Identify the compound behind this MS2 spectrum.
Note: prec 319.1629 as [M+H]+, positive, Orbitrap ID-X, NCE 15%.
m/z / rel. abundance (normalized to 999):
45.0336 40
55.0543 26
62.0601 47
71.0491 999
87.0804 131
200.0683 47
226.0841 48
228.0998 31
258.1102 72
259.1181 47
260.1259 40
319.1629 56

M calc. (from [M+H]+): 319.1629 - 1.0073 = 318.1556 Da
Formula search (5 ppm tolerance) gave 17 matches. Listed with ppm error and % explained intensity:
C15H21F3N2O2 +0.3 ppm, 97%
C13H18N8O2 +1.1 ppm, 97%
C10H19FN8O3 -2.5 ppm, 81%
C13H26N4OS2 +2.6 ppm, 92%
C12H22F4N2O3 -3.2 ppm, 81%
Equally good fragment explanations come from C15H21F3N2O2 and C13H18N8O2. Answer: C15H21F3N2O2, with +0.3 ppm error and RDBE 5.
My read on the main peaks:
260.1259 C13H17F3NO+, loss of C2H5NO
259.1181 C13H16F3NO+, loss of C2H6NO
258.1102 C13H15F3NO+, loss of C2H7NO
226.0841 C12H11F3N+, loss of C3H11NO2
200.0683 C10H9F3N+, loss of C5H13NO2
87.0804 C5H11O+, loss of C10H11F3N2O
71.0491 C4H7O+, loss of C11H15F3N2O
62.0601 C2H8NO+, loss of C13H14F3NO
45.0336 C2H5O+, loss of C13H17F3N2O
Parts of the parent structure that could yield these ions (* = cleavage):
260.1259 *N=C(CCCCOC)c1ccc(C(F)(F)F)cc1
259.1181 *N=C(CCCCOC)c1ccc(C(F)(F)F)cc1
258.1102 *N=C(CCCCOC)c1ccc(C(F)(F)F)cc1
226.0841 *CCCCC(=N*)c1ccc(C(F)(F)F)cc1
Confirmed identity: fluvoxamine, C15H21F3N2O2, COCCCCC(=NOCCN)c1ccc(C(F)(F)F)cc1
Class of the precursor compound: Benzene and substituted derivatives / Trifluoromethylbenzenes
